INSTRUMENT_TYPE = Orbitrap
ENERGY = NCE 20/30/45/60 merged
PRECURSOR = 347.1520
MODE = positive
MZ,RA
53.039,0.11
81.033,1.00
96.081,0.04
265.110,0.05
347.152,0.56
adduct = [M+H]+
formula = C19H23ClN2O2
smiles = O=C(Cc1ccc(Cl)cc1)NCC1CCN(Cc2ccco2)CC1
